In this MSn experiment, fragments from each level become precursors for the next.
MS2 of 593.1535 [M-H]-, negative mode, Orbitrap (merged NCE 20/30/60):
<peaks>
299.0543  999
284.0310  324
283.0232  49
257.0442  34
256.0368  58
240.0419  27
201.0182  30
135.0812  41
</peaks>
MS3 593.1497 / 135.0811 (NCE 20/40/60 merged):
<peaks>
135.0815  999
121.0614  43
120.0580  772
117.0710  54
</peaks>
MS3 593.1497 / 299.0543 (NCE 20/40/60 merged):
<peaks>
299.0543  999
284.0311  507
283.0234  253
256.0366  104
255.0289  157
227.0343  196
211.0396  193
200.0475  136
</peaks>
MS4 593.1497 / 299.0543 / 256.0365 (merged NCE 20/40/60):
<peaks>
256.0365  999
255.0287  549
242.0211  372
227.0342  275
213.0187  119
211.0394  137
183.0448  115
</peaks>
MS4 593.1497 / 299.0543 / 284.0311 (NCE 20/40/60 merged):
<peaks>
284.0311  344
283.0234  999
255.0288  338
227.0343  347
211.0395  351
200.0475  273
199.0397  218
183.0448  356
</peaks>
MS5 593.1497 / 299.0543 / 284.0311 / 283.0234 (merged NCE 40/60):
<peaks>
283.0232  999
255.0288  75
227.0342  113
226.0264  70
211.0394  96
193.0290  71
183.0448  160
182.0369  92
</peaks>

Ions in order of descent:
C27H29O15-, minus C11H18O9 gives C16H11O6-, minus C2H3O gives C14H8O5-
C27H29O15-, minus C11H18O9 gives C16H11O6-, minus CH3 gives C15H8O6-, minus H gives C15H7O6-
1. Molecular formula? C27H30O15
2. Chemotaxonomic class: Coumarin glycosides
3. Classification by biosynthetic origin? Shikimates and Phenylpropanoids / Coumarins
4. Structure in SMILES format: c1c(-c2ccc(O)c(O)c2)c2c(OC3OC(COC4OCC(O)(CO)C4O)C(O)C(O)C3O)cc(OC)cc2oc1=O
